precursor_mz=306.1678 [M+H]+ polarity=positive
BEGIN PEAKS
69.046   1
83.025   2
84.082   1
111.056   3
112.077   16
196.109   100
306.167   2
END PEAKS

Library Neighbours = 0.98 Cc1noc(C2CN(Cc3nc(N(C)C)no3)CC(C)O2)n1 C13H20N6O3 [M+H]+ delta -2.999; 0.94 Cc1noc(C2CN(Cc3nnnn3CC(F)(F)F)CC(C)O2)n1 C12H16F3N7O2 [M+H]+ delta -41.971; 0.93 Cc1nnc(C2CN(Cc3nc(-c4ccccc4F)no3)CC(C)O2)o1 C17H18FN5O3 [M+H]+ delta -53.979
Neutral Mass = 305.1600
Formula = C13H19N7O2
Groups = tertiary amine; morpholine
Smiles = Cc1noc(C2CN(Cc3nnnn3C3CC3)CC(C)O2)n1
Instrument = Bruker timsTOF Pro 2
Collision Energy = stepped 20/40/60 eV
Ccs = 166.2
